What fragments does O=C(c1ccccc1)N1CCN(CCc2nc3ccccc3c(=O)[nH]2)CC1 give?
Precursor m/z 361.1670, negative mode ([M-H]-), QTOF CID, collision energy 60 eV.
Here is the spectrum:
intense (over 30%): 158.0487 [C9H6N2O-], 160.0778 [C10H10NO-], 171.0564 [C10H7N2O-]. moderate (5 to 30%): 102.0355 [C7H4N-], 119.0521 [C8H7O-], 157.0423 [C9H5N2O-], 159.0567 [C9H7N2O-], 184.0541 [C10H6N3O-], 217.0971. faint (up to 5%): 116.0509 [C8H6N-], 185.0728 [C11H9N2O-], 217.0908.
Collision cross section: 203.3
